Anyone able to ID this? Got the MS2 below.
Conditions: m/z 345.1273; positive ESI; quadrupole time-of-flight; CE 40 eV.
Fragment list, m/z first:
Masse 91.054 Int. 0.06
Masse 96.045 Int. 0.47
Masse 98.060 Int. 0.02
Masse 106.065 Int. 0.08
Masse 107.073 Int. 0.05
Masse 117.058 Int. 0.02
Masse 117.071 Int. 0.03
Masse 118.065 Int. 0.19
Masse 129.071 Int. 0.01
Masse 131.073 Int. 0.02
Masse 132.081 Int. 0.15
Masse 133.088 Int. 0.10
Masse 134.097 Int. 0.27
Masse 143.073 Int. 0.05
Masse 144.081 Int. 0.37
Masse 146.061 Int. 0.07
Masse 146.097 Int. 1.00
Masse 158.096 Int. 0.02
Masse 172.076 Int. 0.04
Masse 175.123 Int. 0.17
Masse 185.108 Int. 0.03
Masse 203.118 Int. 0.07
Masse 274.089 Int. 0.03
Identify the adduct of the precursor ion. [M+H]+
Assign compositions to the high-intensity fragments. 146.097 C10H12N+, 144.081 C10H10N+, 96.045 C5H6NO+
From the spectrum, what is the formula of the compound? C18H20N2O3S
Ring/double-bond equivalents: 10
Substructure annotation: lactam; aniline nitrogen; benzene ring
Which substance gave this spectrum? 3-({3-[(benzenesulfonyl)methyl]phenyl}amino)-1-methylpyrrolidin-2-one
Inferred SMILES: CN1CCC(Nc2cccc(CS(=O)(=O)c3ccccc3)c2)C1=O
